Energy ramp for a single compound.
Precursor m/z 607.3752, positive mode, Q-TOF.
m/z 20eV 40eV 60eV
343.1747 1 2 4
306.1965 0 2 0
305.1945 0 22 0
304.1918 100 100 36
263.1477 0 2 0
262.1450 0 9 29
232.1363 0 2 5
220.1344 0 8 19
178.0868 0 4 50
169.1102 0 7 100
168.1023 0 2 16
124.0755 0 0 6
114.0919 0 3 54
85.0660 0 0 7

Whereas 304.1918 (C18H26NO3+) is the most intense fragment under gentle conditions, 169.1102 (C9H15NO2+) prevails under harsh ones.
1. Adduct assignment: [2M+H]+
2. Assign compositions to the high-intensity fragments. 304.1918 C18H26NO3+, 262.1450 C15H20NO3+, 220.1344 C13H18NO2+, 178.0868 C10H12NO2+, 169.1102 C9H15NO2+, 168.1023 C9H14NO2+, 114.0919 C6H12NO+
3. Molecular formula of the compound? C18H25NO3
4. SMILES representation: CC(C)c1ccc(OC2CCN(C3CCOCC3)C2=O)cc1
5. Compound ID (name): 1-(oxan-4-yl)-3-[4-(propan-2-yl)phenoxy]pyrrolidin-2-one
